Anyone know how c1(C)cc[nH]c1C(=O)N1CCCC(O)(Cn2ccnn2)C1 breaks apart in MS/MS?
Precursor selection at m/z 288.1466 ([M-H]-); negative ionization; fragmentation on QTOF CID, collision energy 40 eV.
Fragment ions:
strong (>30%): 205.101 80.049 68.025
medium (5-30%): 219.113 201.105 84.046
weak (<5%): 124.041
Collision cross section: 175.0
